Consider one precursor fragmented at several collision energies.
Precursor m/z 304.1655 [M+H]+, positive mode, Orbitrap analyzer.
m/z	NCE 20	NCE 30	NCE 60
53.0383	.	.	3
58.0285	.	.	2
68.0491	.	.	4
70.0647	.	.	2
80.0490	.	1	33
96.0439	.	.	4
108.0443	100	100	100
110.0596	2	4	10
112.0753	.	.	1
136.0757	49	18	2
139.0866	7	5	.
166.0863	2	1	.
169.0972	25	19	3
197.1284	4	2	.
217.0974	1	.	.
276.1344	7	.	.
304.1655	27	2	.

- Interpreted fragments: 169.0972 C8H13N2O2+; 136.0757 C8H10NO+; 110.0596 C6H8NO+; 108.0443 C6H6NO+; 80.0490 C5H6N+
- Anyone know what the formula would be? C16H21N3O3
- Title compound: 2-(3,5-DIMETHYL-1,2-OXAZOL-4-YL)-N-[(2-ETHOXYPYRIDIN-3-YL)METHYL]-N-METHYLACETAMIDE
- Proposed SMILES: CCOc1ncccc1CN(C)C(=O)Cc1c(C)noc1C
